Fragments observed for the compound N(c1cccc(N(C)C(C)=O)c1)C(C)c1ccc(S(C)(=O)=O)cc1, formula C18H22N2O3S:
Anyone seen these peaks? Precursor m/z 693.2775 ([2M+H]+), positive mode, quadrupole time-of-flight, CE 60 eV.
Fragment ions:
strong (>30%): 305.1319 [C16H21N2O2S+]
medium (5-30%): 123.0926 [C7H11N2+] 165.1033 [C9H13N2O+] 292.1009 347.1423 [C18H23N2O3S+]
weak (<5%): 121.0656 122.0841 [C7H10N2+] 183.0487 [C9H11O2S+]
CCS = 252.2
